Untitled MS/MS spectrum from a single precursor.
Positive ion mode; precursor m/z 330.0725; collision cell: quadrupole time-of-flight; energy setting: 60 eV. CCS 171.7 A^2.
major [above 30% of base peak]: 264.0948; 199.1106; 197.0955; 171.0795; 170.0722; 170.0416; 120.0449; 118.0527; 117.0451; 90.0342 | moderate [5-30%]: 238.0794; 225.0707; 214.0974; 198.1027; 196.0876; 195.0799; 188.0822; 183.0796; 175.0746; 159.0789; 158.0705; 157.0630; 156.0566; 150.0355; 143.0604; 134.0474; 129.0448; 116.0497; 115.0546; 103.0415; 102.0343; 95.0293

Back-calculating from [M+H]+, 330.0725 - 1.0073 yields a neutral mass of 329.0652 Da.
Accurate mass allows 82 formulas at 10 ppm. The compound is C13H13F2N3O3S (+2.0 ppm, 8 rings plus double bonds).
Consistent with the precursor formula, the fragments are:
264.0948 C13H12F2N3O+, loss of H2O2S
199.1106 C12H13N3+, loss of CHF2O3S
198.1027 C12H12N3+, loss of CH2F2O3S
188.0822 C10H10N3O+, loss of C3H4F2O2S
158.0705 C9H8N3+, loss of C4H6F2O3S
Assign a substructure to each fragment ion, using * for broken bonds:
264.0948 *CCc1nnc(-c2cccc(OC(F)F)c2)n1CC*
It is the C13H13F2N3O3S compound drawn as C1Cn2c(nnc2-c2cccc(OC(F)F)c2)CCS1(=O)=O.
